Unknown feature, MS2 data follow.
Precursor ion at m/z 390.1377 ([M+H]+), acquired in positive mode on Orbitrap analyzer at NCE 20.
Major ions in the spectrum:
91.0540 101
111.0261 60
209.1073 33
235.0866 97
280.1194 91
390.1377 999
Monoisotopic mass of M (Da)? 389.1310. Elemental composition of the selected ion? C21H20N5OS+. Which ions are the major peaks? 280.1194 C15H14N5O+, 111.0261 C6H7S+, 91.0540 C7H7+. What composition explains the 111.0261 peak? C6H7S+. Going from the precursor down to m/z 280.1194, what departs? C6H6S. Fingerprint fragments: 91.0540 = benzyl/tropylium. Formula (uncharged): C21H19N5OS. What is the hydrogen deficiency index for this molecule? 15. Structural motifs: amide, benzene ring, pyridine, thiophene. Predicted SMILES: O=C(NCCc1cccs1)c1nnn(Cc2ccccc2)c1-c1ccncc1.
